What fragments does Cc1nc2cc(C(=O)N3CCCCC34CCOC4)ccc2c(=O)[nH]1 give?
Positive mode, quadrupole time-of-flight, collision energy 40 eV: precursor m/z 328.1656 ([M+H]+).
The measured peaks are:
Intense (> 30 %) at m/z 187.0507.
Moderate (5–30 %) at m/z 159.0560 328.1661 118.0291 124.1126.
